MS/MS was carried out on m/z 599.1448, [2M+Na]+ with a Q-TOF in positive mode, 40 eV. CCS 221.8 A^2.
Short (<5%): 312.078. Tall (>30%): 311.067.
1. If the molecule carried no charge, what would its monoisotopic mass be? 288.0780
2. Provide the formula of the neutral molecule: C11H16N2O5S
